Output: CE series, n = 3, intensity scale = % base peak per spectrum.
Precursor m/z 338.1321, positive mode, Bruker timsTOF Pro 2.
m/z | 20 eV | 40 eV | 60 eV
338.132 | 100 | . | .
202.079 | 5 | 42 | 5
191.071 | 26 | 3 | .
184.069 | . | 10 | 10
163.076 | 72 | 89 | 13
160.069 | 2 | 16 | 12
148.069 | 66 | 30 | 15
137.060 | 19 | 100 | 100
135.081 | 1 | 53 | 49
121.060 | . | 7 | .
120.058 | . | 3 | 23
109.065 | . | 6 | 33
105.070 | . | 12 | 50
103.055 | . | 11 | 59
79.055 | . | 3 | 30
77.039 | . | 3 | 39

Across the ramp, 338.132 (C16H18F2N3O3+) is the base peak at the low end and 137.060 (C8H9O2+) at the high end.
1. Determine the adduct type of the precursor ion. [M+H]+
2. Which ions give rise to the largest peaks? 202.079 C8H10F2N3O+, 191.071 C11H11O3+, 160.069 C6H8F2N3+, 148.069 C5H8F2N3+, 137.060 C8H9O2+, 109.065 C7H9O+, 105.070 C8H9+, 103.055 C8H7+
3. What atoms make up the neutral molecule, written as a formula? C16H17F2N3O3
4. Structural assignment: COc1ccc2c(c1)OCC(C(=O)Nc1cnn(CC(F)F)c1)C2
